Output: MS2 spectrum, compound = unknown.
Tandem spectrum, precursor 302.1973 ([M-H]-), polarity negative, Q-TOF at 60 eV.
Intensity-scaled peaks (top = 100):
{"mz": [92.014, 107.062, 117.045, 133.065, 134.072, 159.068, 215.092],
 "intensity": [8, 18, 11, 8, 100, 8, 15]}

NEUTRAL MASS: 303.2059
FORMULA: C16H25N5O
RDBE: 7
GROUPS: tertiary amine; urea; piperazine; pyrimidine
SMILES: CC(C)C1CN(C)CCN1C(=O)Nc1cnc(C2CC2)nc1
NAME: N-(2-cyclopropylpyrimidin-5-yl)-4-methyl-2-(propan-2-yl)piperazine-1-carboxamide
